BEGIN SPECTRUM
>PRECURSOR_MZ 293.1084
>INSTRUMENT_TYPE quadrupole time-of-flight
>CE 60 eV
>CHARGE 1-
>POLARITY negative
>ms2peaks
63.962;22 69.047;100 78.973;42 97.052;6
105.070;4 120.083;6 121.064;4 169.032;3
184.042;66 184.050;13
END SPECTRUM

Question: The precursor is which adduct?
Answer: [M-H]-
Question: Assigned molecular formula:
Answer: C13H18N4O2S
Question: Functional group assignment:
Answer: sulfonamide, benzene ring
Question: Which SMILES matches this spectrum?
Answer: CCn1cnnc1CNS(=O)(=O)c1cc(C)ccc1C
Question: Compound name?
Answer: N-[(4-ethyl-4H-1,2,4-triazol-3-yl)methyl]-2,5-dimethylbenzene-1-sulfonamide
